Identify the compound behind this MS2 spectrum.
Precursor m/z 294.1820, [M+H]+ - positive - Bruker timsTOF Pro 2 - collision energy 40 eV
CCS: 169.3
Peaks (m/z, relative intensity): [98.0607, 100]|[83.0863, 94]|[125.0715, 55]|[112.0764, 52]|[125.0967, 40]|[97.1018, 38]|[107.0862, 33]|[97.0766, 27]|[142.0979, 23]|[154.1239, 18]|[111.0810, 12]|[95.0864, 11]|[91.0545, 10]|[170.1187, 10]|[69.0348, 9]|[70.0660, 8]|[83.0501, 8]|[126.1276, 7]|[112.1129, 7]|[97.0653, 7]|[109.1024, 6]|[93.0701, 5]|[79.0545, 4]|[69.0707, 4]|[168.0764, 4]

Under [M+H]+, neutral M equals 294.1820 - 1.0073 = 293.1747 Da.
Neutral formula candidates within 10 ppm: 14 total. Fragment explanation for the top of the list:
C8H23N9OS +0.3 ppm, 91%
C15H23N3O3 +2.7 ppm, 96%
C9H24N7O2P +6.2 ppm, 95%
C10H21F2N7O -9.7 ppm, 92%
Assigned: C15H23N3O3; ppm error +2.7; rings + double bonds 6.
Which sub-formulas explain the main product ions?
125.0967 C8H13O+, loss of C7H11N3O2
125.0715 C6H9N2O+, loss of C9H15NO2
112.0764 C6H10NO+, loss of C9H14N2O2
107.0862 C8H11+, loss of C7H13N3O3
98.0607 C5H8NO+, loss of C10H16N2O2
97.1018 C7H13+, loss of C8H11N3O3
83.0863 C6H11+, loss of C9H13N3O3
Substructures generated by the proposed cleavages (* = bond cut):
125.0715 *Cc1noc(C(C)C)n1
97.1018 *CC(*)(C)CC(C)C
83.0863 *C(*)(C)CC(C)C
Output: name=3-methyl-3-(2-methylpropyl)-1-{[5-(propan-2-yl)-1,2,4-oxadiazol-3-yl]methyl}pyrrolidine-2,5-dione; formula=C15H23N3O3; smiles=CC(C)CC1(C)CC(=O)N(Cc2noc(C(C)C)n2)C1=O
